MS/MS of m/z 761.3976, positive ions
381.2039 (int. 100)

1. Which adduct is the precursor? [2M+H]+
2. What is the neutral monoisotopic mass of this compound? 380.1961
3. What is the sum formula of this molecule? C20H24N6O2
4. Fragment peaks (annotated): 381.2039 C20H25N6O2+
5. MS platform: Bruker timsTOF Pro 2
6. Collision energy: 40 eV
7. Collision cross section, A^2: 269.9
